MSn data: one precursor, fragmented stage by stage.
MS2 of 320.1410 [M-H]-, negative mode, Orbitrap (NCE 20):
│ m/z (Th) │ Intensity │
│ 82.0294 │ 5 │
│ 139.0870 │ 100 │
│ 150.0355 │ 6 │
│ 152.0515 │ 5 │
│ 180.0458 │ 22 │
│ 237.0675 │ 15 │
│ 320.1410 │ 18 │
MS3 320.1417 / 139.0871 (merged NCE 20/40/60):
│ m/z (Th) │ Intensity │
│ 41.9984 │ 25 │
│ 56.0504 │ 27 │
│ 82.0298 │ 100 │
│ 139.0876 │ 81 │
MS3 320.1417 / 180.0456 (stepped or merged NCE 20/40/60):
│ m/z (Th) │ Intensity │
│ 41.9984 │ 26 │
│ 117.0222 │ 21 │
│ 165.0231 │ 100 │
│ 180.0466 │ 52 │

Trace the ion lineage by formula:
C16H19FN3O3-, minus C9H8FNO2 gives C7H11N2O-
Q: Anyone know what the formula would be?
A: C16H20FN3O3
Q: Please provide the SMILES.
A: COc1cc(F)cc(CNC(=O)N2CCN(C3CC3)C(=O)C2)c1
